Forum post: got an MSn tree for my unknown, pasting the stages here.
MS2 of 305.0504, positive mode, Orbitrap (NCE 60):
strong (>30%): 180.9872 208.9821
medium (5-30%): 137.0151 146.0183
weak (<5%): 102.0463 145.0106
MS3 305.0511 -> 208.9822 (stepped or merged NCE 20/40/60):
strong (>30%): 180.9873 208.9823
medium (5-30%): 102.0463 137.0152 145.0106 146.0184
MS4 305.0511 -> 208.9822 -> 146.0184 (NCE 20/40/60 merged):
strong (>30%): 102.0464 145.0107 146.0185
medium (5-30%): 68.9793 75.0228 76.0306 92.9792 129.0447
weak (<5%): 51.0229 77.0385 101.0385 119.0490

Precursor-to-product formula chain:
C15H14ClN2OS+ -(C5H8N2)-> C10H6ClOS+ -(CClO)-> C9H6S+
Which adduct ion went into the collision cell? [M+H]+. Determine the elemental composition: C15H13ClN2OS. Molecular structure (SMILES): c12cc(C)ccc1c(Cl)c(C(=O)n1nc(C)cc1C)s2. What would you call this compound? (3-chloro-6-methyl-1-benzothiophen-2-yl)(3,5-dimethyl-1H-pyrazol-1-yl)methanone.
